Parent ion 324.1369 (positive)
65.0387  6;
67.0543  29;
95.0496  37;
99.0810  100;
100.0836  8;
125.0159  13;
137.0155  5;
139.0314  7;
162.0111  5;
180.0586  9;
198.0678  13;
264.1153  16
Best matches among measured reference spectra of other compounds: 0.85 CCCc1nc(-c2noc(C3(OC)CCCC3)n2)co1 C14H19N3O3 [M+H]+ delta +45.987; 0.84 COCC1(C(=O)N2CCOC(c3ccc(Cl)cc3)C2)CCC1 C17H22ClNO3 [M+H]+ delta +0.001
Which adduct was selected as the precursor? [M+H]+
Anyone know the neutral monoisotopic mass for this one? 323.1288
Formula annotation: C17H22ClNO3
Count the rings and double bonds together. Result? 7
Translate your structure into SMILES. COCC1(C(=O)N2CCOC(c3cccc(Cl)c3)C2)CCC1
Instrument: Bruker timsTOF Pro 2
CE: 40 eV
CCS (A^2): 176.8
